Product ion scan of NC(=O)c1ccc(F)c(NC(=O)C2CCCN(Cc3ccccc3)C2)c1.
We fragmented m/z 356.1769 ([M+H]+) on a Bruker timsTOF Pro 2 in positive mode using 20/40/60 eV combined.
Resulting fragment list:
<peaks>
91.054=100 C7H7+,
356.178=74 C20H23FN3O2+,
202.123=12 C13H16NO+,
174.128=7 C12H16N+,
229.098=4 C13H13N2O2+,
84.081=3 C5H10N+,
65.039=3 C5H5+,
264.115=2 C13H15FN3O2+
</peaks>
CCS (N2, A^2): 181.2
